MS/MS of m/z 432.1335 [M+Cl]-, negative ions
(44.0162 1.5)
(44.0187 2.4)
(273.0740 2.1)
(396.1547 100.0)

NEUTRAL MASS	397.1638
FORMULA	C21H23N3O5
PRECURSOR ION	C21H23ClN3O5-
FRAGMENTS	396.1547 C21H22N3O5-
NEUTRAL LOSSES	ClH (hydrogen chloride) to 396.1547
SMILES	CCC(Nc1c(Nc2cccc(C(=O)N(C)C)c2O)c(=O)c1=O)c1ccc(C)o1
NAME	Navarixin
INSTRUMENT	Orbitrap ID-X
COLLISION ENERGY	NCE 15%
